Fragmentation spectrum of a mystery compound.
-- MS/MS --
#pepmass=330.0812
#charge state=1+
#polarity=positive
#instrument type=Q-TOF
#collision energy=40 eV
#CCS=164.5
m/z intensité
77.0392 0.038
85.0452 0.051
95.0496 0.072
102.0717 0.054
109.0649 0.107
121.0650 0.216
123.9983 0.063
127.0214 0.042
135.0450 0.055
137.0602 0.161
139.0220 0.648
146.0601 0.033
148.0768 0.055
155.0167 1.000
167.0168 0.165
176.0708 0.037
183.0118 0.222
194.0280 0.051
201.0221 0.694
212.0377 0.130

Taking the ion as [M+H]+, the neutral mass is 330.0812 - 1.0073 = 329.0739 Da.
formula_candidates=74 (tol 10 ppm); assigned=C14H16FNO5S; error=+1.8 ppm; rdbe=7
Key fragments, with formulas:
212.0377 C9H10NO3S+, loss of C5H7FO2
201.0221 C8H9O4S+, loss of C6H8FNO
155.0167 C7H7O2S+, loss of C7H10FNO3
137.0602 C8H9O2+, loss of C6H8FNO3S
123.9983 C6H4OS+, loss of C8H13FNO4
121.0650 C8H9O+, loss of C6H8FNO4S
109.0649 C7H9O+, loss of C7H8FNO4S
Assign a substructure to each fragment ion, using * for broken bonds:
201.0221 *c1ccc(S(*)(=O)=O)c(CC(=O)O)c1
137.0602 *c1ccc(*)c(CC(=O)O)c1
121.0650 *Cc1cc(OC)ccc1*
109.0649 *c1ccc(OC)cc1*
Identity: 2-{2-[(5-fluoro-1,2,3,6-tetrahydropyridin-1-yl)sulfonyl]-5-methoxyphenyl}acetic acid, C14H16FNO5S, structure COc1ccc(S(=O)(=O)N2CCC=C(F)C2)c(CC(=O)O)c1.
